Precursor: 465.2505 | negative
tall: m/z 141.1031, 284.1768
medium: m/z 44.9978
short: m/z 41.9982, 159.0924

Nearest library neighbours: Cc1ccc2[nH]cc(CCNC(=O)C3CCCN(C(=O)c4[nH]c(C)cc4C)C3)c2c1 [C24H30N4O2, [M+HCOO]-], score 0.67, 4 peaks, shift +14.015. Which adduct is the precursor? [M+HCOO]-. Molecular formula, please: C25H32N4O2. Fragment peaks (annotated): 284.1768 C17H22N3O-; 141.1031 C7H13N2O-. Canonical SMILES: Cc1[nH]c(C(=O)N2CCC(CC(=O)NCCc3c[nH]c4ccccc34)CC2)c(C)c1C. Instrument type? Orbitrap ID-X. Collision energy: 60% (normalized).
